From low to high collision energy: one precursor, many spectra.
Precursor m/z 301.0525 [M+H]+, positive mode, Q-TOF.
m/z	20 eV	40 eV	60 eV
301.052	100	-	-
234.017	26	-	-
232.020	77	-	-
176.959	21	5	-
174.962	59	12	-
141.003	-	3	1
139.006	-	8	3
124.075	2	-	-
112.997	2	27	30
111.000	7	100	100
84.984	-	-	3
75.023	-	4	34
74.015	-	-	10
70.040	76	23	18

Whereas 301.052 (C11H14ClN4O2S+) is the most intense fragment under gentle conditions, 111.000 (C6H4Cl+) prevails under harsh ones.
What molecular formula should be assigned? C11H13ClN4O2S. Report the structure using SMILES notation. C(C(C)NS(=O)(=O)c1ccc(Cl)cc1)n1cncn1.
